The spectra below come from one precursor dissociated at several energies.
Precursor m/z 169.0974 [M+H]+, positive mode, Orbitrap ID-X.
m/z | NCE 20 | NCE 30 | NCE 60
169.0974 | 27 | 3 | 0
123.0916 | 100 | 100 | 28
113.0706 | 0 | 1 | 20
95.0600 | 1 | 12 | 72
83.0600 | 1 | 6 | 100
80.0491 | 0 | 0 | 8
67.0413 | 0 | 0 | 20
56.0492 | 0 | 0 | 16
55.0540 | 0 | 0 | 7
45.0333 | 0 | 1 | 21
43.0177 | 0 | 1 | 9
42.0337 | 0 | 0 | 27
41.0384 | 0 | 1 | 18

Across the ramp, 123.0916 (C7H11N2+) is the base peak at the low end and 83.0600 (C4H7N2+) at the high end.
FRAGMENTS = 123.0916 C7H11N2+; 113.0706 C5H9N2O+; 95.0600 C5H7N2+; 83.0600 C4H7N2+; 45.0333 C2H5O+; 41.0384 C3H5+
FORMULA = C8H12N2O2
NAME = 2-(3-methyl-1H-pyrazol-1-yl)butanoic acid
SMILES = CCC(C(=O)O)n1ccc(C)n1
